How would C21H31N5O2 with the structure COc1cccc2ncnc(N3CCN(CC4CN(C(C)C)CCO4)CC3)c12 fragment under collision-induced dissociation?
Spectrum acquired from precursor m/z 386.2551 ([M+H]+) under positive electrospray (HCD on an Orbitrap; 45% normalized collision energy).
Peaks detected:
56.0494 5 C3H6N+
84.0807 14 C5H10N+
99.0916 4 C5H11N2+
100.0756 3 C5H10NO+
116.1069 2 C6H14NO+
142.1226 15 C8H16NO+
161.0710 6 C9H9N2O+
176.0820 3 C9H10N3O+
187.0741 17 C10H9N3O+
202.0975 100 C11H12N3O+
228.1135 4 C13H14N3O+
386.2554 3 C21H32N5O2+
